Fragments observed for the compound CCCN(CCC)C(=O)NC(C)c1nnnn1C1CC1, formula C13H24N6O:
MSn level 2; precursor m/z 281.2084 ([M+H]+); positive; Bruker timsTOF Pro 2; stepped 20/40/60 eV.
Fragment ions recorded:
	70.0287: 12% "C3H4NO+"
	85.0396: 4%
	86.0600: 16% "C4H8NO+"
	97.0401: 3% "C4H5N2O+"
	102.1279: 59% "C6H16N+"
	113.0460: 23%
	128.1075: 55% "C7H14NO+"
	137.0713: 10%
	180.0886: 100% "C7H10N5O+"
